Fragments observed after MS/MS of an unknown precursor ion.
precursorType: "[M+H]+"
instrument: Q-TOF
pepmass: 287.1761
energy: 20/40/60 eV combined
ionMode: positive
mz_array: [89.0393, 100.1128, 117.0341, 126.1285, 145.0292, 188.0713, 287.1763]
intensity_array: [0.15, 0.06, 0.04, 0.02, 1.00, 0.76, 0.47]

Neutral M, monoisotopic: 286.1681
Any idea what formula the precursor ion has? C17H23N2O2+
Fragment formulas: 188.0713 C11H10NO2+, 145.0292 C9H5O2+, 89.0393 C7H5+
State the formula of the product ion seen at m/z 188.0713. C11H10NO2+
The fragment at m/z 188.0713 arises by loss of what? C6H13N
MolecularFormula: C17H22N2O2
Number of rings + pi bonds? 8
functional_groups: amide; tertiary amine; benzene ring; piperidine; furan
Structure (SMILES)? CC1CCCCN1CCNC(=O)c1coc2ccccc12
